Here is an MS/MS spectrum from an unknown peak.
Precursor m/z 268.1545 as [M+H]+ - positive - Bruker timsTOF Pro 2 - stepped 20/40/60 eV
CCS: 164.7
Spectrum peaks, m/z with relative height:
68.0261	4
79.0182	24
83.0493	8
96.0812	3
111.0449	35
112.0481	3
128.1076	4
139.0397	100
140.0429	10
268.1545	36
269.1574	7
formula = C14H21NO4
smiles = COCC1CCCN(Cc2ccc(C(=O)OC)o2)C1
name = methyl 5-{[3-(methoxymethyl)piperidin-1-yl]methyl}furan-2-carboxylate
